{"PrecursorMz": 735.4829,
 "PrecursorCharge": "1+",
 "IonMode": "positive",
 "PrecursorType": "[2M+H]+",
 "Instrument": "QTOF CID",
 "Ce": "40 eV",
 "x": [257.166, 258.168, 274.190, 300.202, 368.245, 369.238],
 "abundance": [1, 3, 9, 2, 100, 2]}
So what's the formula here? C21H29N5O. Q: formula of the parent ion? C42H59N10O2+. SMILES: CC(NC(=O)N1CCC2(CCN(Cc3ccccc3)CC2)C1)c1cn[nH]c1. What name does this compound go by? 8-benzyl-N-[1-(1H-pyrazol-4-yl)ethyl]-2,8-diazaspiro[4.5]decane-2-carboxamide.
